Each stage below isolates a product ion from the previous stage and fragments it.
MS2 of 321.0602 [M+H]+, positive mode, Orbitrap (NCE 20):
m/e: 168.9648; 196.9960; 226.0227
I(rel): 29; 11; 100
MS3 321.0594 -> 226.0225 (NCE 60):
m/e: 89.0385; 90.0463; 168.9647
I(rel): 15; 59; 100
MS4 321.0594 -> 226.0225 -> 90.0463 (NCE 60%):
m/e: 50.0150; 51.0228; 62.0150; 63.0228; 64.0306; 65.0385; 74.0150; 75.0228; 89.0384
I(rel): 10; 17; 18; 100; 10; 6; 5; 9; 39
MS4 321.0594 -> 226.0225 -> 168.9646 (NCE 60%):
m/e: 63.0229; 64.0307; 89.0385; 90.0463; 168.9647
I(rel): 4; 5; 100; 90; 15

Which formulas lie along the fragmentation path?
C15H18BrN2O+ -(C5H5NO)-> C10H13BrN+ -(C3H7BrN)-> C7H6+
C15H18BrN2O+ -(C5H5NO)-> C10H13BrN+ -(C3H7N)-> C7H6Br+
formula: C15H17BrN2O
smiles: CC(CNCc1ccc(Br)cc1)Oc1ccccn1
name: N-(4-bromobenzyl)-2-(pyridin-2-yloxy)propan-1-amine
